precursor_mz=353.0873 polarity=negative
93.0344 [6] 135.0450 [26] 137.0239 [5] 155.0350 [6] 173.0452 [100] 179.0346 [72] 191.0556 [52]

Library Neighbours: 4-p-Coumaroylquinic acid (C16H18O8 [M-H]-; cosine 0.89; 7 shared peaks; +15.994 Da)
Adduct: [M-H]-
Candidate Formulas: C7H15ClF4N8O2 (+0.9 ppm), C16H18O9 (-1.4 ppm), C18H21ClFO2P (-1.7 ppm); 56 CHNOPSFCl formulas within 5 ppm
Formula: C16H18O9
Fragments: 191.0556 C7H11O6-, 179.0346 C9H7O4-, 173.0452 C7H9O5-
Neutral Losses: C9H6O3 (a caffeoyl unit) to 191.0556
Diagnostic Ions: 191.0556 = quinate; 179.0346 = caffeate
Np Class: Shikimates and Phenylpropanoids / Phenylpropanoids (C6-C3) / Cinnamic acids and derivatives
Smiles: OC1CC(O)(C(=O)O)CC(O)C1OC(=O)C=Cc1ccc(O)c(O)c1
Name: Cryptochlorogenic acid
Instrument: Orbitrap ID-X
Collision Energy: NCE 30
